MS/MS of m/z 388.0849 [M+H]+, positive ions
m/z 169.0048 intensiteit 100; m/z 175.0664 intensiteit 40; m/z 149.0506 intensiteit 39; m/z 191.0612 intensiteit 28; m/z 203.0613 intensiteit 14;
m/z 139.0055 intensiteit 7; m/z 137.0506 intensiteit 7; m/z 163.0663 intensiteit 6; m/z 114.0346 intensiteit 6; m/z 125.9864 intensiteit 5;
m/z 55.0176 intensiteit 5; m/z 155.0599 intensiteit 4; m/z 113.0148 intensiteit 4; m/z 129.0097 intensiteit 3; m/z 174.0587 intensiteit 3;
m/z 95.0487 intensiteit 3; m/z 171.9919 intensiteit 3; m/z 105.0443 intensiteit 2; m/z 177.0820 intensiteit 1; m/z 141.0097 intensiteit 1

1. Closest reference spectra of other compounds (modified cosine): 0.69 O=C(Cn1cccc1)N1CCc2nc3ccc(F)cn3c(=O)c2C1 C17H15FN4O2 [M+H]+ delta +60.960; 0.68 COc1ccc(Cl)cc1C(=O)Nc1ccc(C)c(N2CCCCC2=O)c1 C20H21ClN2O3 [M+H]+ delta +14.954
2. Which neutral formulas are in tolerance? C12H17N7O4S2 (-1.9 ppm), C19H18Cl2F3N (+2.0 ppm), C19H15ClFN3O3 (-2.5 ppm), C10H16F3N7O2S2 (+4.5 ppm); 80 CHNOPSFCl formulas within 5 ppm
3. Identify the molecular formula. C19H15ClFN3O3
4. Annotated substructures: amide, methoxy, benzene ring, pyridine, pyrimidine, aryl fluoride, aryl chloride
5. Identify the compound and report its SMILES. COc1ccc(Cl)cc1C(=O)N1CCc2nc3ccc(F)cn3c(=O)c2C1
6. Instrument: Orbitrap ID-X
7. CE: 60% (normalized)
